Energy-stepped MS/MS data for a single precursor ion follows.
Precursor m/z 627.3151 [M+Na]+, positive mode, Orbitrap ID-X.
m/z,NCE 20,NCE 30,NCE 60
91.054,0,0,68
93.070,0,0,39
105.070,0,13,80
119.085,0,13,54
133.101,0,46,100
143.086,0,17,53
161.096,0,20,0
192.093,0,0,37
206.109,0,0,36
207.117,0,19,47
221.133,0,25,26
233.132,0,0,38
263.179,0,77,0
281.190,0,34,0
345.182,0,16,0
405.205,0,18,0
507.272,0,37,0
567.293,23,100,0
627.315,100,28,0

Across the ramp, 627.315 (C33H48NaO10+) is the base peak at the low end and 133.101 (C10H13+) at the high end.
Question: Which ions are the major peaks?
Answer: 567.293 C31H44NaO8+, 507.272 C29H40NaO6+, 161.096 C11H13O+, 133.101 C10H13+, 119.085 C9H11+, 105.070 C8H9+, 93.070 C7H9+, 91.054 C7H7+
Question: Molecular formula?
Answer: C33H48O10
Question: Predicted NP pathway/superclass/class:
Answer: Terpenoids / Diterpenoids / Taxane diterpenoids
Question: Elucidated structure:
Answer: C=C1C(OC(C)=O)CCC2(C)C(OC(C)=O)C(OC(C)=O)C3=C(C)CC(OC(=O)C(C)CC)C(C(OC(C)=O)C12)C3(C)C
